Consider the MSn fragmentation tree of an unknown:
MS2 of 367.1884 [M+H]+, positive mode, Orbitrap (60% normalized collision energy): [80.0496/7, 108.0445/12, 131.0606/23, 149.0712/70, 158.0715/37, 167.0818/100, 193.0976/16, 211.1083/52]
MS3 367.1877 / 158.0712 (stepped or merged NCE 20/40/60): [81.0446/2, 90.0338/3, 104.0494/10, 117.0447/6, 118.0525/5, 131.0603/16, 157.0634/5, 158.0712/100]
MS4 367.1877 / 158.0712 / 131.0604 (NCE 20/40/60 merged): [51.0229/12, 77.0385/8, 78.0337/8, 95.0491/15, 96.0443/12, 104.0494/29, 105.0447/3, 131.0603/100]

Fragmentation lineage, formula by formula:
C19H23N6O2+, minus C10H15N3O2 gives C9H8N3+, minus CHN gives C8H7N2+
formula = C19H22N6O2
smiles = CC1Cc2c(C(=O)NCc3cccnc3-n3ccnc3)nn(C)c2C(C)O1
